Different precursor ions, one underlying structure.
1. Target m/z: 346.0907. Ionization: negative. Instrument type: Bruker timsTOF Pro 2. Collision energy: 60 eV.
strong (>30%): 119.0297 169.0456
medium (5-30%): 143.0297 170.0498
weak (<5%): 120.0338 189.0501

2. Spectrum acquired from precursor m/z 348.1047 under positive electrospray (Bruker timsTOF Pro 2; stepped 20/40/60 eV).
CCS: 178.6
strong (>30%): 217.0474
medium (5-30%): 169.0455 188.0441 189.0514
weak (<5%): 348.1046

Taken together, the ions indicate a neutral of 347.0980 from 346.0907 as [M-H]-, 347.0974 from 348.1047 as [M+H]+.
Molecular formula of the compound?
C18H15F2NO4
Main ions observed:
from the [M+H]+ precursor, 217.0474 C13H7F2O+, 189.0514 C12H7F2+, 188.0441 C12H6F2+
Structure, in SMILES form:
O=C(O)C1CN(C(=O)c2ccc(-c3ccc(F)cc3)cc2F)CCO1
